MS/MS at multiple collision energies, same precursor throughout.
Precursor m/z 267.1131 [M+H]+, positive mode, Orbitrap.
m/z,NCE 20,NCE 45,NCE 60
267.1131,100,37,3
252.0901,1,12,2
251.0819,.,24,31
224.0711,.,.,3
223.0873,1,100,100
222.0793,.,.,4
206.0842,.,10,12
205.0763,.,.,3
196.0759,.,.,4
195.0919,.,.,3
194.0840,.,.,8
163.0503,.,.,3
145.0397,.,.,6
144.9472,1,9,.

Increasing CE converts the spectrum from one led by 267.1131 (C16H15N2O2+) to one led by 223.0873 (C14H11N2O+).
Which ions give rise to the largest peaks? 252.0901 C15H12N2O2+; 251.0819 C15H11N2O2+; 223.0873 C14H11N2O+; 206.0842 C14H10N2+. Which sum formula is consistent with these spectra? C16H14N2O2. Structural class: Diazanaphthalenes / Benzodiazines. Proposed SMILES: COc1cc2ncc(-c3ccccc3)nc2cc1OC.
